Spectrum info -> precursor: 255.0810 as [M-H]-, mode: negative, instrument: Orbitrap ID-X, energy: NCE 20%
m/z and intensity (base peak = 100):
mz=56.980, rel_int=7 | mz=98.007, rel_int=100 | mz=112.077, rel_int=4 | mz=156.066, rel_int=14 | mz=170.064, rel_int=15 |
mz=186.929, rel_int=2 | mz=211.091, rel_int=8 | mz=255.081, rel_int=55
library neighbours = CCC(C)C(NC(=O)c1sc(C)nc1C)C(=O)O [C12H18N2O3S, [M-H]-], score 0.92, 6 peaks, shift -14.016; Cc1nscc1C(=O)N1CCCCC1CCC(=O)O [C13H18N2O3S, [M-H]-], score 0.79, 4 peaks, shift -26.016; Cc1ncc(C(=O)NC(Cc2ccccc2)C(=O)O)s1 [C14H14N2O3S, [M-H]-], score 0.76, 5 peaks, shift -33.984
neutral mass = 256.0882
formula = C11H16N2O3S
fragments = 211.091 C10H15N2OS-, 156.066 C7H10NO3-, 112.077 C6H10NO-, 98.007 C4H4NS-
rdbe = 5
smiles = Cc1ncc(C(=O)NC(CC(C)C)C(=O)O)s1
